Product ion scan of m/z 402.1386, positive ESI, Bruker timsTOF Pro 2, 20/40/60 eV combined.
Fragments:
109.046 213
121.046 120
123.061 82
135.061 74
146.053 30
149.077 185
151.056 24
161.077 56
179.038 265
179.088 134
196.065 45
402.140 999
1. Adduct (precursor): [M+H]+
2. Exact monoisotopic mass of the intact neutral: 401.1306
3. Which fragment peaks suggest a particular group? 109.046 = fluorobenzyl
4. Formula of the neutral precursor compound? C21H21ClFN3O2
5. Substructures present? amide, benzene ring, imidazole, aryl fluoride, aryl chloride
6. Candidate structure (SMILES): Cn1c(CNC(=O)C2(c3ccc(F)cc3)CCOCC2)nc2cc(Cl)ccc21
